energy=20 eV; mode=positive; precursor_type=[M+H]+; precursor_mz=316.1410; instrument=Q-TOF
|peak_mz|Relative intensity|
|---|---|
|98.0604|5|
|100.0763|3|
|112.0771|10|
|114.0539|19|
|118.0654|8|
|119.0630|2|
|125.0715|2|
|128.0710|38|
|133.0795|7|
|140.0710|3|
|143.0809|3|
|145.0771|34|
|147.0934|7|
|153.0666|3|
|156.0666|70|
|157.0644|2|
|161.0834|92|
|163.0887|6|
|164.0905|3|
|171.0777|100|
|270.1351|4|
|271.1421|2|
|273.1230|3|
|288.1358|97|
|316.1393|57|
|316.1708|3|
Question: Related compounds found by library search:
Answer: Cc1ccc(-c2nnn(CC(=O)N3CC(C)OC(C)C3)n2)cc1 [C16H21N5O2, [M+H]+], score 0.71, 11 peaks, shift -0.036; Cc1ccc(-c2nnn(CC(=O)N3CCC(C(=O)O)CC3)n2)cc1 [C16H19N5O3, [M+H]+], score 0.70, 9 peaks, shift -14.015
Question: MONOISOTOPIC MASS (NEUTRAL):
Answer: 315.1331
Question: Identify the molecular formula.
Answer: C15H17N5O3
Question: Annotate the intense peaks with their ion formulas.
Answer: 161.0834 C8H9N4+, 156.0666 C7H10NO3+, 128.0710 C6H10NO2+
Question: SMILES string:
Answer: Cc1ccc(-c2nnn(CC(=O)N3CCCC3C(=O)O)n2)cc1
Question: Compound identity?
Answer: 1-{2-[5-(4-methylphenyl)-2H-1,2,3,4-tetrazol-2-yl]acetyl}pyrrolidine-2-carboxylic acid
